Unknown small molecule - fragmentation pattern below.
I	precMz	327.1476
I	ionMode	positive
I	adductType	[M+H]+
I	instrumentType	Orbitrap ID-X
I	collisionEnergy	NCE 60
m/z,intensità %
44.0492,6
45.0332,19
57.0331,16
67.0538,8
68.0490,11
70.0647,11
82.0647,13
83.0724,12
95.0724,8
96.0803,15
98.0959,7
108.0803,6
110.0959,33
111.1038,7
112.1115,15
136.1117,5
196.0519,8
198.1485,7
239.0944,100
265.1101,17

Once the [M+H]+ adduct is accounted for, M = 327.1476 - 1.0073 = 326.1403 Da.
Accurate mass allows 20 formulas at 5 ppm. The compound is C16H23ClN2O3 (+1.8 ppm, 6 rings plus double bonds).
Subformula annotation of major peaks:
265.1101 C14H18ClN2O+, loss of C2H6O2
239.0944 C12H16ClN2O+, loss of C4H8O2
112.1115 C7H14N+, loss of C9H10ClNO3
110.0959 C7H12N+, loss of C9H12ClNO3
96.0803 C6H10N+, loss of C10H14ClNO3
57.0331 C3H5O+, loss of C13H19ClN2O2
45.0332 C2H5O+, loss of C14H19ClN2O2
Identified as Clc1cnccc1OCC1CCN(CC2COCCO2)CC1 (molecular formula C16H23ClN2O3).
